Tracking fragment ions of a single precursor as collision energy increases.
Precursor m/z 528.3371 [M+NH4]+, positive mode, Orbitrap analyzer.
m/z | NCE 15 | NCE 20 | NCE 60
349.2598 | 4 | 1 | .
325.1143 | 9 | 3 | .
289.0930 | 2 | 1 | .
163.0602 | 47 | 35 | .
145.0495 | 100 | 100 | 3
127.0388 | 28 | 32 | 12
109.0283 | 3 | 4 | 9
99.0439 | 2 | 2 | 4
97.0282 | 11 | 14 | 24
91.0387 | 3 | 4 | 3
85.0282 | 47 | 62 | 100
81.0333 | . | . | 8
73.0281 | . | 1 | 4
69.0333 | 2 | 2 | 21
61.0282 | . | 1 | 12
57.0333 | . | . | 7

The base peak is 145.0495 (C6H9O4+) when the collision energy is low and 85.0282 (C4H5O2+) when it is high.
- Which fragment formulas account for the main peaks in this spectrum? 163.0602 C6H11O5+; 145.0495 C6H9O4+; 127.0388 C6H7O3+; 97.0282 C5H5O2+; 85.0282 C4H5O2+; 69.0333 C4H5O+; 61.0282 C2H5O2+
- Empirical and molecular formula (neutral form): C24H46O11
- Which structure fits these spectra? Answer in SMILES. CCCCCCCCCCCCOC1OC(CO)C(OC2OC(CO)C(O)C(O)C2O)C(O)C1O
